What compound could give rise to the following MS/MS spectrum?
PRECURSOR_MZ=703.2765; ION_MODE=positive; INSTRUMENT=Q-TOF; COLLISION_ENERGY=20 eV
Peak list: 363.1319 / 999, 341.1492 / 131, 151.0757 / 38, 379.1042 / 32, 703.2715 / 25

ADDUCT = [2M+Na]+
FORMULA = C19H20N2O4
SMILES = COc1ccc(CNC(=O)C2CC(=O)Nc3ccccc32)c(OC)c1
